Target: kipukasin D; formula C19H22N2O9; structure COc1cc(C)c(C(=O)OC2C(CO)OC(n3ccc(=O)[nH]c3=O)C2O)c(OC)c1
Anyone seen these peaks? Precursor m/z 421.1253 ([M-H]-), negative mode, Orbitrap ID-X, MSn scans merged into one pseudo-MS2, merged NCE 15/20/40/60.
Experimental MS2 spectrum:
- >30%: 195.0657 [C10H11O4-] / 121.0659 [C8H9O-] / 151.0765 [C9H11O2-]
- 5-30%: 41.9983 [CNO-] / 225.0511 [C9H9N2O5-] / 182.0455 [C8H8NO4-] / 111.0199 [C4H3N2O2-] / 149.0609 [C9H9O2-] / 421.1245 [C19H21N2O9-] / 136.0530 [C8H8O2-] / 106.0424 [C7H6O-] / 378.1182 [C18H20NO8-] / 152.0353 [C7H6NO3-]
- <5%: 119.0503 [C8H7O-] / 108.0455 / 121.0295
